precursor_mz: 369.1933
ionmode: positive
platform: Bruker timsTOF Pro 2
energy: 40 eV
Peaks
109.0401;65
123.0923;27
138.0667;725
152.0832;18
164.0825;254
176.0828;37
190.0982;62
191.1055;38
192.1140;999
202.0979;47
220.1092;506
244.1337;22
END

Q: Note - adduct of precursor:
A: [M+H]+
Q: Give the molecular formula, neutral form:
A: C20H24N4O3
Q: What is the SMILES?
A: c1cc(OC)nc(N2CCC(C(=O)N3c4ccccc4OCC3C)CC2)n1
